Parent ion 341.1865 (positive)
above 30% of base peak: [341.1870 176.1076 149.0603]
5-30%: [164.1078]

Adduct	[M+H]+
Candidate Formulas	C11H26FN6O3P (+1.2 ppm), C20H24N2O3 (+1.6 ppm), C17H31ClF2S (-3.2 ppm); 42 CHNOPSFCl formulas within 10 ppm
Formula	C20H24N2O3
Fragments	176.1076 C11H14NO+; 164.1078 C10H14NO+; 149.0603 C9H9O2+
Groups	amide, methoxy, aniline nitrogen, benzene ring, morpholine
Smiles	COCc1ccccc1C(=O)NCc1ccccc1N1CCOCC1
Instrument	Bruker timsTOF Pro 2
Collision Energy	20 eV
Ccs	179.1
